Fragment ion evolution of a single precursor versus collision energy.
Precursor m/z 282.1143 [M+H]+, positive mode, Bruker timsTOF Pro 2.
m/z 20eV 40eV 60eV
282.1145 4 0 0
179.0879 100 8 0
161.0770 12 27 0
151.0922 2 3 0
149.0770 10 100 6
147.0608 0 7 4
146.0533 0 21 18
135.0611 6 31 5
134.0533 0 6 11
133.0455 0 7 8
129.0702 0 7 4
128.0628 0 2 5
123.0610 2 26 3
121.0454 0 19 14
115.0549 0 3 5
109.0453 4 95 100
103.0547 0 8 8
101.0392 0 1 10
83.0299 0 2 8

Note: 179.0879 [C11H12FO+] is the top peak at low CE, replaced by 109.0453 [C7H6F+] once the energy is high.
{"formula": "C14H16FNO4", "smiles": "O=C(O)CNC(=O)C1(c2cccc(F)c2)CCOCC1"}
